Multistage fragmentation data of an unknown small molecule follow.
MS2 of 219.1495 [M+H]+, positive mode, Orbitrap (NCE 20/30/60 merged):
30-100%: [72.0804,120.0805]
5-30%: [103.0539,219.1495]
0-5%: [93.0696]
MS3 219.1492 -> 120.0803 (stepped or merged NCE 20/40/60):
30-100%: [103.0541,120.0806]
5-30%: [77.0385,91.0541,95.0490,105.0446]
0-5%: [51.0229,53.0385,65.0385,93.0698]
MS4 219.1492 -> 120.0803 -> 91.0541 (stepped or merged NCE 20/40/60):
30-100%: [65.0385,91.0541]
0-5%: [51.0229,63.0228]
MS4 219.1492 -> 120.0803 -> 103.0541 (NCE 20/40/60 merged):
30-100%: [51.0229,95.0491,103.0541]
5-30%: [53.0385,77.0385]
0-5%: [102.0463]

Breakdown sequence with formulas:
C13H19N2O+ -(C5H9NO)-> C8H10N+ -(CH3N)-> C7H7+
C13H19N2O+ -(C5H9NO)-> C8H10N+ -(H3N)-> C8H7+
formula	C13H18N2O
smiles	CN1C(=O)C(Cc2ccccc2)NC1(C)C
